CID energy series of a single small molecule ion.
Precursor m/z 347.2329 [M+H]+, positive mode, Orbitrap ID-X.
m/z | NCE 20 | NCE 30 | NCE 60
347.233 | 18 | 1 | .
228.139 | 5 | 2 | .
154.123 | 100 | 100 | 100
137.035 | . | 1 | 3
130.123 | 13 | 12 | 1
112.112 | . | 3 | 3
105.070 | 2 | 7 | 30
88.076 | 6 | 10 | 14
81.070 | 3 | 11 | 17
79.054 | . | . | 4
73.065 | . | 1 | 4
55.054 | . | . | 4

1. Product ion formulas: 154.123 C9H16NO+; 105.070 C8H9+; 88.076 C4H10NO+; 81.070 C6H9+
2. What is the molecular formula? C20H30N2O3
3. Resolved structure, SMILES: COCc1cccc(CNC(=O)CC2(N3CCOCC3)CCCC2)c1
